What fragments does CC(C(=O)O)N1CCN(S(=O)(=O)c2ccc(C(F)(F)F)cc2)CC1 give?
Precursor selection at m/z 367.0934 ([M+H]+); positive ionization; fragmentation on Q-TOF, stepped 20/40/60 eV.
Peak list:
72.0816 (2), 84.0689 (2), 84.0814 (4), 97.0768 (6), 99.0925 (2), 111.0925 (3), 112.1000 (3), 113.1081 (26), 321.0891 (93), 367.0943 (100)
CCS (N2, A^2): 180.5
